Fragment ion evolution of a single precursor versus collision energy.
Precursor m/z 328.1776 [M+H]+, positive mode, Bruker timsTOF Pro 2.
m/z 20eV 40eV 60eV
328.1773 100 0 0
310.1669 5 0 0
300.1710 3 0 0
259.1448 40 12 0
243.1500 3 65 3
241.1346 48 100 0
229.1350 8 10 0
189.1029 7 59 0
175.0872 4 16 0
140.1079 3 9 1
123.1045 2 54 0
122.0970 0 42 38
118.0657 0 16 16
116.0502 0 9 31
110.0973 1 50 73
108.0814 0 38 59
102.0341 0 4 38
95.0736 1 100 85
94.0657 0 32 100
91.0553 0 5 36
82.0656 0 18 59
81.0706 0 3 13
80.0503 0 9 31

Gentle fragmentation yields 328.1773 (C17H22N5O2+) as the main ion, while stronger fragmentation makes 94.0657 (C6H8N+) the main ion.
Which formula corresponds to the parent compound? C17H21N5O2
Any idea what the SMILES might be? N#Cc1ccc(OCCN2CCCC(O)(Cn3ccnn3)C2)cc1
